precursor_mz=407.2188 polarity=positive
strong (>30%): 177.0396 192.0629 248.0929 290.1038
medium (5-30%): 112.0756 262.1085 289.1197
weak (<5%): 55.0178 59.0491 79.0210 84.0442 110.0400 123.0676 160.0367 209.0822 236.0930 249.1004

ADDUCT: [M+H]+
CANDIDATE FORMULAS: C22H26N6O2 (-0.5 ppm), C12H32FN6O6P (+2.5 ppm), C15H32F2N2O8 (-2.8 ppm), C19H32F6S (-3.4 ppm); 50 CHNOPSFCl formulas within 5 ppm
FORMULA: C22H26N6O2
PRECURSOR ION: C22H27N6O2+
FRAGMENTS: 290.1038 C16H12N5O+, 289.1197 C16H13N6+, 262.1085 C15H12N5+, 248.0929 C14H10N5+, 112.0756 C6H10NO+
SMILES: CC(C)OCCCNC(=O)CCc1nnc2c3cc(-c4ccccc4)nn3ccn12
INSTRUMENT: Orbitrap ID-X
COLLISION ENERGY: NCE 60%
